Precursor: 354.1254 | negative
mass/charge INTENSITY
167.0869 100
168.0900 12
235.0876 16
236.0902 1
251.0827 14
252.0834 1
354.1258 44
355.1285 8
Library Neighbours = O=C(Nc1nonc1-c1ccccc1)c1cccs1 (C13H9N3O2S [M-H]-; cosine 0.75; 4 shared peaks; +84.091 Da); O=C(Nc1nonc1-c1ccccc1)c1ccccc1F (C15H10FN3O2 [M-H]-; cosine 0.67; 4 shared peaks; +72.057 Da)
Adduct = [M-H]-
Formula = C22H17N3O2
Smiles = O=C(Nc1nonc1-c1ccccc1)C(c1ccccc1)c1ccccc1
Instrument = Bruker timsTOF Pro 2
Collision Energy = 20 eV
Ccs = 185.4
